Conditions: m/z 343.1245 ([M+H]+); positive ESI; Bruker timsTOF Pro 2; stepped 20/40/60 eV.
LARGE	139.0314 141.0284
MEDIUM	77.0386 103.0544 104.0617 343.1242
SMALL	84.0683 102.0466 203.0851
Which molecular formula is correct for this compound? C16H23ClN2O2S
Detected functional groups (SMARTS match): tertiary amine, benzene ring, piperazine, aryl chloride
SMILES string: Cc1cc(Cl)ccc1CN1CCN(C2CCS(=O)(=O)C2)CC1
